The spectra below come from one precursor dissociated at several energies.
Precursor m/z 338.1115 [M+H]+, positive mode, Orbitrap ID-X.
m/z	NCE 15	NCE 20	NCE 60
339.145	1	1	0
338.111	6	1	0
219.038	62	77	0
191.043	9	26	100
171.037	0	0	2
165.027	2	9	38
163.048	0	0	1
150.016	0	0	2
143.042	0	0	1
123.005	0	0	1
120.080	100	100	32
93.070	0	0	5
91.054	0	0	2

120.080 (C8H10N+) rules the low-energy spectrum, and 191.043 (C7H6F3N2O+) rules the high-energy one.
formula	C16H14F3N3O2
smiles	c1cccc2c1CN(C(=O)C(C)n1nc(C(F)(F)F)ccc1=O)C2
